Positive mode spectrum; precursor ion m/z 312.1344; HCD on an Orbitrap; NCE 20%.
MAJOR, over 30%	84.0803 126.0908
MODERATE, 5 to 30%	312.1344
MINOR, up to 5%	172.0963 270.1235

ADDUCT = [M+H]+
NEUTRAL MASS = 311.1270
FORMULA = C17H17N3O3
SMILES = CC(=O)N1CCC(C)(c2nc(-c3cc4ccccc4o3)no2)C1
